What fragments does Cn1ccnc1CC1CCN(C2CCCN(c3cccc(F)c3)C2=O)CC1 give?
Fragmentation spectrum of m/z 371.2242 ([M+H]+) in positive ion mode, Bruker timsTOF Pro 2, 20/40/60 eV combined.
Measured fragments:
Dominant: 163.124,164.087,371.225
Intermediate: 95.061,96.069,109.076,135.092
Minor: 122.040,273.140
